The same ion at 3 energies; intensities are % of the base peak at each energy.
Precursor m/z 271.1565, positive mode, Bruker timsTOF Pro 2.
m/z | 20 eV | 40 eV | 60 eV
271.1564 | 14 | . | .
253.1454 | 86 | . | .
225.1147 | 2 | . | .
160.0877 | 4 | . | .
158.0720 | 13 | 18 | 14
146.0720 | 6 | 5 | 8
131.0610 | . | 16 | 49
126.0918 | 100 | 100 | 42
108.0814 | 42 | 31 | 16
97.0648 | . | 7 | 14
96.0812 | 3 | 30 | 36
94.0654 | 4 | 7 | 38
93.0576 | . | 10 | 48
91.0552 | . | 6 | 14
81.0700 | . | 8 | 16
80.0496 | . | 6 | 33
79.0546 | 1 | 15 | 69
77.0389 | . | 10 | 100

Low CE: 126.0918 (C7H12NO+) most intense. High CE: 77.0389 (C6H5+) most intense.
Q: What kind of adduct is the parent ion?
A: [M+H]+
Q: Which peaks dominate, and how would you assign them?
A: 253.1454 C15H17N4+, 158.0720 C9H8N3+, 126.0918 C7H12NO+, 108.0814 C7H10N+, 97.0648 C6H9O+, 96.0812 C6H10N+, 94.0654 C6H8N+, 93.0576 C6H7N+
Q: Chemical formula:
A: C15H18N4O
Q: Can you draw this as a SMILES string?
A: OC1CN(Cc2ncnn2-c2ccccc2)CC12CC2
